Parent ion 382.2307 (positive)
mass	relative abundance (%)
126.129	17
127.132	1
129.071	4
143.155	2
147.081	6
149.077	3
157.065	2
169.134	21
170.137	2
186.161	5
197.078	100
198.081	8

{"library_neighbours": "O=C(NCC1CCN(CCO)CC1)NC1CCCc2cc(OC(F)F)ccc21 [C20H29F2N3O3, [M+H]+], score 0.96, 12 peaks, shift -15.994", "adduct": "[M+H]+", "candidate_formulas": "C20H29F2N3O2 (+1.7 ppm), C14H31N5O7 (+2.8 ppm), C20H32FN3OS (-4.2 ppm), C23H28FN3O (+4.7 ppm), C15H29F6N3O (+5.1 ppm); 38 CHNOPSFCl formulas within 10 ppm", "formula": "C20H29F2N3O2", "smiles": "CN1CCC(CCNC(=O)NC2CCCc3cc(OC(F)F)ccc32)CC1", "instrument": "Bruker timsTOF Pro 2", "collision_energy": "40 eV", "ccs": "182.8"}
